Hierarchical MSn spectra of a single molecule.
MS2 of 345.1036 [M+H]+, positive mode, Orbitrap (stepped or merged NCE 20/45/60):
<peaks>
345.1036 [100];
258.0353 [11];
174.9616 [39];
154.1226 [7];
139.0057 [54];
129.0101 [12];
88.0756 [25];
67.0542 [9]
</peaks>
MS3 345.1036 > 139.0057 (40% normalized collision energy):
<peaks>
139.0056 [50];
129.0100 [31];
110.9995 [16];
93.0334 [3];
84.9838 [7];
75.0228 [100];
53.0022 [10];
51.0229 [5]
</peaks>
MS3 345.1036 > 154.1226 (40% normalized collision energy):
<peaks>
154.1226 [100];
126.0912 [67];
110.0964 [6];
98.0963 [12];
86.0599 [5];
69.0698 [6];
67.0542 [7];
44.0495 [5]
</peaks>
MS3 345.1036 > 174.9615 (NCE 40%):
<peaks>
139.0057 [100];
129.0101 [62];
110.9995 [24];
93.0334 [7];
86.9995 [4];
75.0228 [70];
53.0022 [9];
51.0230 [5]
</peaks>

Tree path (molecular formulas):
C15H22ClN2O3S+ -(C6H6ClNO2S)-> C9H16NO+
C15H22ClN2O3S+ -(C9H18N2O)-> C6H4ClO2S+
Question: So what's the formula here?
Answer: C15H21ClN2O3S
Question: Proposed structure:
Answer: C1CN(C2(CNS(=O)(=O)c3ccccc3Cl)CCC2)CCO1
